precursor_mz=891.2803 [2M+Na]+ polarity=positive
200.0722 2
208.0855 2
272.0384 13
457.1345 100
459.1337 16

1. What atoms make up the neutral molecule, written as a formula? C20H26N4O3S2
2. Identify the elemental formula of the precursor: C40H52N8NaO6S4+
3. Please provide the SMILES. c1(C2CC2)nc(SCC(=O)N(CCC)C2CCS(=O)(=O)C2)nn1-c1ccccc1
4. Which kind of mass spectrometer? Bruker timsTOF Pro 2
5. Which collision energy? 60 eV
6. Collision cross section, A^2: 282.3
